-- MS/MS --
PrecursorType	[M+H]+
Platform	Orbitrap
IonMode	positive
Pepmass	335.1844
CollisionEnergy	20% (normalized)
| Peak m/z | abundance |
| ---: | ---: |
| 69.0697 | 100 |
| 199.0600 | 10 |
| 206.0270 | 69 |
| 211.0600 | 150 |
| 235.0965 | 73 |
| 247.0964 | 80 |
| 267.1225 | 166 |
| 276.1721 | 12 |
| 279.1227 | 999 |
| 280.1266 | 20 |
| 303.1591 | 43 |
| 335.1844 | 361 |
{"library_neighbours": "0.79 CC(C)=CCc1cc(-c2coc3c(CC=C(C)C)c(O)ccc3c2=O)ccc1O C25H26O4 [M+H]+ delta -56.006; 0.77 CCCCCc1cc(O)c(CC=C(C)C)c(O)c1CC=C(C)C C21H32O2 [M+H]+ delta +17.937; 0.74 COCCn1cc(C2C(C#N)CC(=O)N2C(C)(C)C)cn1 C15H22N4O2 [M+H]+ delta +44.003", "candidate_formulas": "C13H27N4O4P (+0.4 ppm), C19H26O5 (-2.7 ppm), C17H25F3O3 (+4.6 ppm), C12H26N6O3S (-4.7 ppm), C23H26S (+4.8 ppm); 14 CHNOPSFCl formulas within 5 ppm", "formula": "C19H26O5", "fragments": "279.1227 C15H19O5+, 267.1225 C14H19O5+, 247.0964 C14H15O4+, 211.0600 C10H11O5+, 69.0697 C5H9+", "groups": "ester; methoxy; benzene ring", "smiles": "COC(=O)c1c2c(c(OC)c3c1CCC(C)(C)O3)OC(C)(C)CC2"}
